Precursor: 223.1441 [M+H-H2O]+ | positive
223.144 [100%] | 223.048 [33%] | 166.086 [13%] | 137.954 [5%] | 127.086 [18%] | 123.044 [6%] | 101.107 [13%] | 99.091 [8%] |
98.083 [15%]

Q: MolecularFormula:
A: C12H20N2O3
Q: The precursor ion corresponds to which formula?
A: C12H19N2O2+
Q: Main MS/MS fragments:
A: 166.086 C9H12NO2+, 127.086 C6H11N2O+, 98.083 C5H10N2+
Q: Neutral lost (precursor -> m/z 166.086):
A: C3H7N
Q: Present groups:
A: carboxylic acid, amide, tertiary amine, piperazine
Q: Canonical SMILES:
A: CN1CCN(C(=O)C2C(C(=O)O)C2(C)C)CC1
Q: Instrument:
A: Orbitrap ID-X
Q: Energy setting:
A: NCE 20%
